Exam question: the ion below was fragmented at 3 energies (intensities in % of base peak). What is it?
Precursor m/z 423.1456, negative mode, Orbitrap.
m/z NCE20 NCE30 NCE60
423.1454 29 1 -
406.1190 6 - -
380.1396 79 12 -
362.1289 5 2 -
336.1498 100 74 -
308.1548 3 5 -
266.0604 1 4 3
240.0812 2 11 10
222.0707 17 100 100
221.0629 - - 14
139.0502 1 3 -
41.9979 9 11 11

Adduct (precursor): [M-H]-
Assign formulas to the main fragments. 380.1396 C21H19FN3O3-; 336.1498 C20H19FN3O-; 41.9979 CNO-
Proposed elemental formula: C22H21FN4O4
Can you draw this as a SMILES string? NC(=O)NCCCC(NC(=O)c1cc(-c2ccc(F)cc2)nc2ccccc12)C(=O)O
Identify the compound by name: EiM08-22274
